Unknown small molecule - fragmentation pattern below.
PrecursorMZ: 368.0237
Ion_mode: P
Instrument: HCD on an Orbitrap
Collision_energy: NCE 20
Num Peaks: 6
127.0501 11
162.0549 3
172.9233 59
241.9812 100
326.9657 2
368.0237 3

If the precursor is [M+H]+, then M = 368.0237 - 1.0073 = 367.0164 Da.
Allowing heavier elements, C14H14BrN3O4 fits at -0.9 ppm (RDBE 9).
Explaining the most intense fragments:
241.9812 C9H9BrNO2+, loss of C5H6N2O2
172.9233 C5H2BrO2+, loss of C9H13N3O2
127.0501 C5H7N2O2+, loss of C9H8BrNO2
Putative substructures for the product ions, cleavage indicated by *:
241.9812 *C1CCN(C(=O)c2ccc(Br)o2)C1
172.9233 *C(=O)c1ccc(Br)o1
127.0501 *Oc1nccnc1OC
The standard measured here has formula C14H14BrN3O4 and structure COc1nccnc1OC1CCN(C(=O)c2ccc(Br)o2)C1.
